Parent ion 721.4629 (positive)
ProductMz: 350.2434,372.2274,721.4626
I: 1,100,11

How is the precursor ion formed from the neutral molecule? [2M+Na]+. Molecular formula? C19H31N3O3. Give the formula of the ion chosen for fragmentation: C38H62N6NaO6+. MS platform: Bruker timsTOF Pro 2. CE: 20 eV. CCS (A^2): 270.2.
